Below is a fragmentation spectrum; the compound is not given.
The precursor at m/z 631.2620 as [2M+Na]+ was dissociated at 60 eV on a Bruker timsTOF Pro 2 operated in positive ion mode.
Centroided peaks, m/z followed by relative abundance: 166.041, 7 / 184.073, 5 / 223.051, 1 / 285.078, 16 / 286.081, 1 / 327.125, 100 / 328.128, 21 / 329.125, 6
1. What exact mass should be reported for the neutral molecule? 304.1358
2. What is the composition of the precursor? C30H40N8NaO2S2+
3. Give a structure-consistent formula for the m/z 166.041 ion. C5H9N3NaS+
4. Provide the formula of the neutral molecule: C15H20N4OS
5. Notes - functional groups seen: amide; thioether; benzene ring
6. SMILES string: Cc1ccccc1NC(=O)CCSc1nncn1C(C)C
